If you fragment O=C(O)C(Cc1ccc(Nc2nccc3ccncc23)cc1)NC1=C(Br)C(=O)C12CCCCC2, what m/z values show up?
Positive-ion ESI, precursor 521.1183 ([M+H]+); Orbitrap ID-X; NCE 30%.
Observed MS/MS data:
Mass,height (%)
123.080,8.2
234.103,100.0
248.118,17.4
263.129,20.0
264.113,3.7
288.114,2.1
319.119,3.8
369.208,5.4
397.202,5.9
413.197,25.5
441.192,3.9
